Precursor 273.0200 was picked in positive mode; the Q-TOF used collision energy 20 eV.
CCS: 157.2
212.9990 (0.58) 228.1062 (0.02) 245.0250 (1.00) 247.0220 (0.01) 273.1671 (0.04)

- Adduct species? [M+H-NH3]+
- Possible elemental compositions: C11H9F2NO6 (-1.8 ppm), C11H13Cl2N3O2 (+2.7 ppm), C15H9F2NOS (+6.9 ppm), C11H12FNO5S (-9.5 ppm), C6H11Cl2F2N7 (-9.8 ppm); 47 CHNOPSFCl formulas within 10 ppm
- State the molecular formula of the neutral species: C11H13Cl2N3O2
- Formula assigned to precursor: C11H11Cl2N2O2+
- Which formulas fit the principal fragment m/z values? 245.0250 C10H11Cl2N2O+; 212.9990 C9H7Cl2N2+
- Any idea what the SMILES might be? COC1CC(C(N)=O)N(c2ncc(Cl)cc2Cl)C1
